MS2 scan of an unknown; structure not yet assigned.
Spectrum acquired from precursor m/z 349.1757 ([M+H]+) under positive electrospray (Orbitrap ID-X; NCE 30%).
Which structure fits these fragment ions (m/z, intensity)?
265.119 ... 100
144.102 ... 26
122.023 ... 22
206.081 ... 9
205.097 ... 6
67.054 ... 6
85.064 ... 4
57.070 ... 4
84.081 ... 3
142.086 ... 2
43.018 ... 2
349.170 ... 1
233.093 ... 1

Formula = C18H24N2O5
Smiles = COC(=O)C1CCCCN1C(=O)c1ccc(OC2CCOCC2)nc1
Name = methyl 1-[6-(oxan-4-yloxy)pyridine-3-carbonyl]piperidine-2-carboxylate
